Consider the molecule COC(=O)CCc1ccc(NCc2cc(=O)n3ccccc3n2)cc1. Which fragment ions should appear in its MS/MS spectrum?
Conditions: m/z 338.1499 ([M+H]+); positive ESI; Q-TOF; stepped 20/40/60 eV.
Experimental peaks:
- [78.0346, 47]
- [105.0452, 68]
- [106.0657, 257] [C7H8N+]
- [131.0610, 327] [C8H7N2+]
- [132.0688, 136] [C8H8N2+]
- [142.0656, 82] [C10H8N+]
- [159.0562, 509] [C9H7N2O+]
- [170.0610, 157]
- [222.1034, 41] [C14H12N3+]
- [244.0976, 93]
- [264.1139, 154] [C16H14N3O+]
- [338.1507, 999] [C19H20N3O3+]
Ion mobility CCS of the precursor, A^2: 176.0
